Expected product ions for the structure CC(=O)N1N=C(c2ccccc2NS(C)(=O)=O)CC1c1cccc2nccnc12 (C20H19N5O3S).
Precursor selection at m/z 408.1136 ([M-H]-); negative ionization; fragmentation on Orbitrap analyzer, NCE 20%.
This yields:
Major (30-100%): [408.112 [C20H18N5O3S-]]
Moderate (5-30%): [78.986 [CH3O2S-] 271.098 [C17H11N4-] 328.119 [C19H14N5O-]]
Minor (0-5%): [58.030 [C2H4NO-] 186.067 269.083 [C17H9N4-] 330.135 [C19H16N5O-]]
